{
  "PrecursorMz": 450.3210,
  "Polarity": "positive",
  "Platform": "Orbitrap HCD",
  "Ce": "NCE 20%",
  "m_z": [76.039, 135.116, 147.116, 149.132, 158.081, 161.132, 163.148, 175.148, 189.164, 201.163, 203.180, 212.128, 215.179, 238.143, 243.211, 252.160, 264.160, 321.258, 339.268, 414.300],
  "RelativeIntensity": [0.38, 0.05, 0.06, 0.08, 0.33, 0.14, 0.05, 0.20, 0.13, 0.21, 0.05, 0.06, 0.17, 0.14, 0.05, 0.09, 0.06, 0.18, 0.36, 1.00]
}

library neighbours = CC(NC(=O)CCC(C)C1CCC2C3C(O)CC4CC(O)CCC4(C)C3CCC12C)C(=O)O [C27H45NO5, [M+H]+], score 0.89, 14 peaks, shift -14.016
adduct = [M+H]+
neutral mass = 449.3141
candidate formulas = C26H43NO5 (-0.9 ppm), C27H44FNOS (+2.1 ppm), C19H43N7O3S (-2.4 ppm), C19H40F5N5O (-3.5 ppm); 15 CHNOPSFCl formulas within 5 ppm
formula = C26H43NO5
fragments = 414.300 C26H40NO3+, 339.268 C24H35O+, 76.039 C2H6NO2+
np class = Terpenoids / Steroids
smiles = CC(CCC(=O)NCC(=O)O)C1CCC2C3C(O)CC4CC(O)CCC4(C)C3CCC12C
reported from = Homo sapiens
